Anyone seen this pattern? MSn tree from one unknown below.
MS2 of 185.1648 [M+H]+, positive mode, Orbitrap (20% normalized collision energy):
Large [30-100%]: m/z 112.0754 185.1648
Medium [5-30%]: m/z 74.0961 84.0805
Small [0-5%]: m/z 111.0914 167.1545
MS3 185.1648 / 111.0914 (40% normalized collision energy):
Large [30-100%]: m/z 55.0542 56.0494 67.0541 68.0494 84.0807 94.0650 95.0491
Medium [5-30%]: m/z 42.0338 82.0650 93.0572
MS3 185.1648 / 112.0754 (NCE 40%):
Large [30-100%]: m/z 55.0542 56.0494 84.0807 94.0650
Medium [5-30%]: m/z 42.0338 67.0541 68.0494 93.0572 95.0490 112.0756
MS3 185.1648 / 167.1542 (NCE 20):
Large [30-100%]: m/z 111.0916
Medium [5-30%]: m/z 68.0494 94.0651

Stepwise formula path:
C10H21N2O+, minus C4H10O gives C6H11N2+
C10H21N2O+, minus C4H11N gives C6H10NO+
C10H21N2O+, minus H2O gives C10H19N2+
Formula	C10H20N2O
Smiles	CCC(C)NC(=O)C1CCNCC1
